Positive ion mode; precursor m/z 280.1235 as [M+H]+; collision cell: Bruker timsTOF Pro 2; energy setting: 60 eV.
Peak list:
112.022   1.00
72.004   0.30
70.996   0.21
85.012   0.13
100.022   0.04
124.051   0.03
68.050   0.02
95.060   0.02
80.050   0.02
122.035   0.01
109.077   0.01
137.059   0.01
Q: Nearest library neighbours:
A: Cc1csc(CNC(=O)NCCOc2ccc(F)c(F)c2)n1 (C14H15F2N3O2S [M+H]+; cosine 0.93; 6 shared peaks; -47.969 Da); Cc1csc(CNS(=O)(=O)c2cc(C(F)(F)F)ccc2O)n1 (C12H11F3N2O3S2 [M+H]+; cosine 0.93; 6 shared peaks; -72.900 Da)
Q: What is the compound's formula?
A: C12H17N5OS
Q: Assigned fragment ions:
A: 124.051 C5H6N3O+; 112.022 C5H6NS+; 100.022 C4H6NS+
Q: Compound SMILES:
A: n1c(CC)c(NC(=O)NCc2nc(C)cs2)cn1C
Q: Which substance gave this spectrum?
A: 3-(3-ethyl-1-methyl-1H-pyrazol-4-yl)-1-[(4-methyl-1,3-thiazol-2-yl)methyl]urea
